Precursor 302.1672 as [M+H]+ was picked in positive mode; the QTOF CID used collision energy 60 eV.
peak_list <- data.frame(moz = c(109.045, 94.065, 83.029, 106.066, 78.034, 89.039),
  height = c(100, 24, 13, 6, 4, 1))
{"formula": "C17H20FN3O", "smiles": "CCNC(=O)N(CCc1ccccn1)Cc1ccc(F)cc1"}
